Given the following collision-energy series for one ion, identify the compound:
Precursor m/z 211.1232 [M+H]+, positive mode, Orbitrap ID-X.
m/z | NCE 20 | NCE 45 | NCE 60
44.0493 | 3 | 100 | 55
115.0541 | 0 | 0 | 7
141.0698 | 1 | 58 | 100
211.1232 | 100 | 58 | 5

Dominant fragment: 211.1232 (C14H15N2+) at low energy, 141.0698 (C11H9+) at high energy.
formula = C14H14N2
smiles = c1ccc2c(CC3=NCCN3)cccc2c1
name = naphazoline
